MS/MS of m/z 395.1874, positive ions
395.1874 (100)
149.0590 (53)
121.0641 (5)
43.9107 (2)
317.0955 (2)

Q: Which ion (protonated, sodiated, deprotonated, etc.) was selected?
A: [M+H]+
Q: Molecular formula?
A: C22H23FN4O2
Q: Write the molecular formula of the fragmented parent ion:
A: C22H24FN4O2+
Q: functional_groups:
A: amide; benzene ring; piperazine; imidazole; aryl fluoride
Q: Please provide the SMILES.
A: CCOc1ccccc1C(=O)N1CCN(c2nccn2-c2ccccc2F)CC1
Q: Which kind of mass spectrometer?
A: Orbitrap ID-X
Q: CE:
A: 20% (normalized)
